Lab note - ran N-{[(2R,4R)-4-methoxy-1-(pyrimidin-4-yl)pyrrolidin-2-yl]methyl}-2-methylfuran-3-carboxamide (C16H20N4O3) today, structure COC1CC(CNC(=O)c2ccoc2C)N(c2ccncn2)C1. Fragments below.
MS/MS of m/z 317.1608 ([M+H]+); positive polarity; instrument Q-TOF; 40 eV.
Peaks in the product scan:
|m/z|Int.|annotation|
|-----|-----|-----|
|82.066|2|C5H8N+|
|96.056|3|C4H6N3+|
|108.056|3|C5H6N3+|
|109.029|100|C6H5O2+|
|120.056|7|C6H6N3+|
|121.064|2||
|133.077|3|C8H9N2+|
|134.072|2|C7H8N3+|
|137.059|8|C8H9O2+|
|152.082|9|C7H10N3O+|
|160.088|30|C9H10N3+|
|192.114|15|C10H14N3O+|
|317.162|2|C16H21N4O3+|
Ion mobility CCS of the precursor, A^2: 176.2
